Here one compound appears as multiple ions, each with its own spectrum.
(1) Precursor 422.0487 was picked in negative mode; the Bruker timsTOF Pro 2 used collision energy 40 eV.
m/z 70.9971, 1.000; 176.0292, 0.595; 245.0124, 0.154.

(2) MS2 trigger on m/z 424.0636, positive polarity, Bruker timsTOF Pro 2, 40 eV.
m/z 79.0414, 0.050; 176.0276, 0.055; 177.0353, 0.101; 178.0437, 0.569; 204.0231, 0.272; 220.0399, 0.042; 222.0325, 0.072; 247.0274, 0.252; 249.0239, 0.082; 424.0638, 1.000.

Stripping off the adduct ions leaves 423.0560 from 422.0487 as [M-H]-, 423.0563 from 424.0636 as [M+H]+.
formula: C20H14ClN5O2S
fragments: from the [M-H]- precursor, 245.0124 C12H6ClN2O2-; 176.0292 C8H6N3S-
smiles: Cc1nc(-c2ncccn2)sc1C(=O)Nc1ccc(Oc2ccncc2)c(Cl)c1
